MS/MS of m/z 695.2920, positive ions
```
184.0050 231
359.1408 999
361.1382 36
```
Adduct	[2M+Na]+
Formula	C17H24N2O3S
Smiles	C1CS(=O)(=O)CC1NC(=O)N1CCC(c2ccccc2C)CC1
Instrument	Bruker timsTOF Pro 2
Collision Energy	60 eV
Ccs	269.7
